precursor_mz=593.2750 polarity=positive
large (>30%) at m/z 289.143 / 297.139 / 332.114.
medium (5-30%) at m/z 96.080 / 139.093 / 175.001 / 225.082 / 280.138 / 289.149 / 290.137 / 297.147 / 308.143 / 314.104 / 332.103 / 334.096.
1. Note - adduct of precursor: [2M+H]+
2. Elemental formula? C15H18F2N2O2
3. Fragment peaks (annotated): 96.080 C6H10N+
4. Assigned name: 3-cyclopropyl-N-[2-(2,3-difluorophenyl)ethyl]-3-hydroxyazetidine-1-carboxamide
5. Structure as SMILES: O=C(NCCc1cccc(F)c1F)N1CC(O)(C2CC2)C1
6. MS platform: Bruker timsTOF Pro 2
7. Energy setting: stepped 20/40/60 eV
8. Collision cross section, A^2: 227.3
